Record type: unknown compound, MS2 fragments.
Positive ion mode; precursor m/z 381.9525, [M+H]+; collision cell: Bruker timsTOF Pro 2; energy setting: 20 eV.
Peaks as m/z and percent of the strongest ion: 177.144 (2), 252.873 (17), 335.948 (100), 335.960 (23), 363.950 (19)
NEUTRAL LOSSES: CH2O2 (formic acid (or H2O + CO)) to 335.948
FORMULA: C12H13BrClNO4S
SMILES: O=C(O)C1CCCN(S(=O)(=O)c2cc(Cl)ccc2Br)C1
